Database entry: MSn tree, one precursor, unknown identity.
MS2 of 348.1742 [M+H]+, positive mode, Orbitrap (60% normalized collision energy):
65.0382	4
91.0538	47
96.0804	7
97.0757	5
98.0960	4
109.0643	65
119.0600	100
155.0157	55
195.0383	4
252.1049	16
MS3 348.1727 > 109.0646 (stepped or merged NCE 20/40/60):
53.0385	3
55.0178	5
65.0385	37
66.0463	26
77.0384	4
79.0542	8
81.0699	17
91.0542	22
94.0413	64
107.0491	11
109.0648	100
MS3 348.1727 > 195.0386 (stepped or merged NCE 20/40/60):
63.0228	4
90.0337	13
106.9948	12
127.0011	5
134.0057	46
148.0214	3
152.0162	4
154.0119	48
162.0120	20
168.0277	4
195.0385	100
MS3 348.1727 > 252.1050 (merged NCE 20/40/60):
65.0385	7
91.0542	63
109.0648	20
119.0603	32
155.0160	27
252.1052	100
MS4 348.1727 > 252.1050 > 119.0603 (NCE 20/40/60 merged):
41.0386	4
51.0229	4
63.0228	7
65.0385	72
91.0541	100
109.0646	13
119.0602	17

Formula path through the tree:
C18H26N3O2S+ -(C5H8N2)-> C13H18NO2S+
Molecular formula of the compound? C18H25N3O2S. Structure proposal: CCc1nccn1CC1CCN(S(=O)(=O)c2ccc(C)cc2)CC1.
